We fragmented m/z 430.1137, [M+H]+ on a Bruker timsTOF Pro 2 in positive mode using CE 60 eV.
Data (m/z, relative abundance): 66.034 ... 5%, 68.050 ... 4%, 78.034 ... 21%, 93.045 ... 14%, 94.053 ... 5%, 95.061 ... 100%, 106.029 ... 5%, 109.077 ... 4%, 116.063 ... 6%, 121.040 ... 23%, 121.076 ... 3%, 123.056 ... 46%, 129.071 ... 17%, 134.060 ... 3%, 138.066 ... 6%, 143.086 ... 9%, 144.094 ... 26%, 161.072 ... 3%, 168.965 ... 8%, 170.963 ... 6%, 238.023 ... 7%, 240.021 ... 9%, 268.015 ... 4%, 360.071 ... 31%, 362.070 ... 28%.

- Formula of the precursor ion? C21H25BrN3O2+
- Loss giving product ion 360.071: C4H6O
- Anyone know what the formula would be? C21H24BrN3O2
- What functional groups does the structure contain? amide, benzene ring, pyridine, piperidine, aryl bromide
- Best-matching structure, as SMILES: CC(C)C(=O)Nc1cc(C(=O)N2CCC(c3ccccc3Br)CC2)ccn1
- Exam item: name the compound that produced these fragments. N-{4-[4-(2-bromophenyl)piperidine-1-carbonyl]pyridin-2-yl}-2-methylpropanamide
